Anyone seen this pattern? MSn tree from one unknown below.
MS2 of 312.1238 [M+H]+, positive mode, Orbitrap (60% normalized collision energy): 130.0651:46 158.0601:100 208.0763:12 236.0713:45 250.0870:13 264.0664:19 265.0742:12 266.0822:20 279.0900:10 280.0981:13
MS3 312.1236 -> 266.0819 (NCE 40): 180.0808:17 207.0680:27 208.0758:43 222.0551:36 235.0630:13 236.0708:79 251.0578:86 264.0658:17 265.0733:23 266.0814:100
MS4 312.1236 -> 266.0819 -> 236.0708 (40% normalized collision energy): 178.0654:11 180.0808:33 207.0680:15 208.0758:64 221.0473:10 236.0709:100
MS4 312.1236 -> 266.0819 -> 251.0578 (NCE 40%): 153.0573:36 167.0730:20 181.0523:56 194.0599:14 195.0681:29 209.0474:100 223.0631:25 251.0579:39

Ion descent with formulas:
C18H18NO4+ -(C2H6O)-> C16H12NO3+ -(CH2O)-> C15H10NO2+
C18H18NO4+ -(C2H6O)-> C16H12NO3+ -(CH3)-> C15H9NO3+
Q: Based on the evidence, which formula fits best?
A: C18H17NO4
Q: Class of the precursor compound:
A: Indoles and derivatives / Indolines
Q: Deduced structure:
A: c1cccc2c1C(=Cc1c(OC)cc(OC)cc1OC)C(=O)N2
